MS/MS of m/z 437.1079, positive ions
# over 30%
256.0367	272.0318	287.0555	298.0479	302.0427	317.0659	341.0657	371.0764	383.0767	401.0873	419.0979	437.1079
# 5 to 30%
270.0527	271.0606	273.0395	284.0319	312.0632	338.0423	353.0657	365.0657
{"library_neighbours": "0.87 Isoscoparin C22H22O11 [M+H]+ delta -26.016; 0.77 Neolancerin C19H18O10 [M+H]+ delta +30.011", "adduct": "[M+H]+", "candidate_formulas": "C20H20O11 (+0.1 ppm), C20H11F3N8O (-0.4 ppm), C19H22Cl2N6S (+0.6 ppm); 148 CHNOPSFCl formulas within 5 ppm", "formula": "C20H20O11", "groups": "phenol; alcohol; methoxy; benzene ring", "name": "Irisxanthone", "smiles": "COc1c(O)ccc2c(=O)c3c(O)c(C4OC(CO)C(O)C(O)C4O)c(O)cc3oc12", "instrument": "Orbitrap ID-X", "collision_energy": "merged NCE 15/20/30/60"}
